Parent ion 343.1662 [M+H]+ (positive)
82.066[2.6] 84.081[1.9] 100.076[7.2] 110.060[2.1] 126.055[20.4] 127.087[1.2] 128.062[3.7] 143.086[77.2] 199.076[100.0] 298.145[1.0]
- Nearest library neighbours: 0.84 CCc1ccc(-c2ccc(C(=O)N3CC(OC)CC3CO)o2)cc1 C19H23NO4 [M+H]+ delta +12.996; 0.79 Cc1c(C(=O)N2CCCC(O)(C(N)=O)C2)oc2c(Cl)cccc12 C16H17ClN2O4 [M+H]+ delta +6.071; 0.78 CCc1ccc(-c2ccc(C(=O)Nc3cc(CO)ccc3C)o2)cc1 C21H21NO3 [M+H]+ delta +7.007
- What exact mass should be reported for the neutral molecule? 342.1580
- Formula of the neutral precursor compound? C19H22N2O4
- Major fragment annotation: 199.076 C13H11O2+, 143.086 C11H11+, 126.055 C6H8NO2+
- Compute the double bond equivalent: 10
- Proposed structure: CCc1ccc(-c2ccc(C(=O)N3CCCC(O)(C(N)=O)C3)o2)cc1
- Identity: 1-[5-(4-ethylphenyl)furan-2-carbonyl]-3-hydroxypiperidine-3-carboxamide
- Which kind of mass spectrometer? Bruker timsTOF Pro 2
- Energy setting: 40 eV
- CCS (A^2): 186.1
